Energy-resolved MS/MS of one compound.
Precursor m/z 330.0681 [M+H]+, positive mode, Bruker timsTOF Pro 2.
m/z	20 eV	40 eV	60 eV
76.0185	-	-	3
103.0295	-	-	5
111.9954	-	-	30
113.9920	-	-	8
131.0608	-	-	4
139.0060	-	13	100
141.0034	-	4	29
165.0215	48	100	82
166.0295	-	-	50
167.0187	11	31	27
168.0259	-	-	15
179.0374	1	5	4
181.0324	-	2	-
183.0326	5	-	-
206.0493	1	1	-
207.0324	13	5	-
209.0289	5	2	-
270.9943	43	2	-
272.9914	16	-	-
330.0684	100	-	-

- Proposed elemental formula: C13H16ClN3O3S
- Which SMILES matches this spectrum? CC(C)NC(=O)CS(=O)(=O)Cc1cn2cc(Cl)ccc2n1
